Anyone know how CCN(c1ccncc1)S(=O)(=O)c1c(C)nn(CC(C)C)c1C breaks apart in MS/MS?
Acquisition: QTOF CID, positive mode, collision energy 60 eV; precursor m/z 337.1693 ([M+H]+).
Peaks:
- 78.0339=22
- 79.0416=70
- 80.0491=74
- 94.0648=39
- 107.0607=999
- 121.0764=104
- 159.0226=63
CCS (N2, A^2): 180.5
